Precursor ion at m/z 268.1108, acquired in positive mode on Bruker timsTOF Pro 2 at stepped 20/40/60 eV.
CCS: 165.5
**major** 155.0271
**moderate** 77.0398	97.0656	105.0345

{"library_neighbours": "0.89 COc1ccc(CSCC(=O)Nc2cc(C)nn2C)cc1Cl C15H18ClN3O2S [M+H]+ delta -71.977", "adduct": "[M+H]+", "neutral_mass": "267.1026", "formula": "C14H18ClNO2", "precursor_ion": "C14H19ClNO2+", "fragments": "155.0271 C8H8ClO+, 105.0345 C7H5O+, 77.0398 C6H5+", "groups": "amide; methoxy; benzene ring; aryl chloride", "smiles": "COc1ccc(CNC(=O)C2CC2(C)C)cc1Cl"}
